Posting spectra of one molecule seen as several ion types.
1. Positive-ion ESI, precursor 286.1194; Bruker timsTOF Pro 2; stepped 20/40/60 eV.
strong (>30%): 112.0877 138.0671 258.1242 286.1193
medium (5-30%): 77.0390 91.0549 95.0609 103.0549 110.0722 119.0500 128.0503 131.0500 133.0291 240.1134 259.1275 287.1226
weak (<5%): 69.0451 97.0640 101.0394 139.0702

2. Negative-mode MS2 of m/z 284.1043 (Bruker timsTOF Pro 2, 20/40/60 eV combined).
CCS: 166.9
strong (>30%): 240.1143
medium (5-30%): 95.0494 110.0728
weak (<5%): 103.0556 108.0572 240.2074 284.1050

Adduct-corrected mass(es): 285.1121 from 286.1194 as [M+H]+, 285.1116 from 284.1043 as [M-H]-.
Assigned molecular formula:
C15H15N3O3
Peak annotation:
from the [M+H]+ precursor, 258.1242 C14H16N3O2+; 138.0671 C6H8N3O+; 128.0503 C9H6N+; 112.0877 C5H10N3+; 91.0549 C7H7+
Deduced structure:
Cc1cc(NC(=O)C2Cc3ccccc3C(=O)O2)n(C)n1
